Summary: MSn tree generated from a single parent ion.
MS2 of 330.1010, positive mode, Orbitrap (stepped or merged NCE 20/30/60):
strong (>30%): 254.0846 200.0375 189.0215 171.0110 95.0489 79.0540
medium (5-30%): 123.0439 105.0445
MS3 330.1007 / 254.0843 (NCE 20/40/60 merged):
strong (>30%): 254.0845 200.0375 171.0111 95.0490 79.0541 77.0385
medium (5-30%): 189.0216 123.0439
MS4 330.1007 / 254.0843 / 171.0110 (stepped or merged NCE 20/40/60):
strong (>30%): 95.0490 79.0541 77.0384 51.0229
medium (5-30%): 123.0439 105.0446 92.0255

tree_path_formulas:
C14H20NO6S+, minus C2H4O3 gives C12H16NO3S+, minus C5H9N gives C7H7O3S+
Adduct	[M+H]+
Formula	C14H19NO6S
Smiles	COc1ccccc1S(=O)(=O)N1CCC(OCC(=O)O)CC1
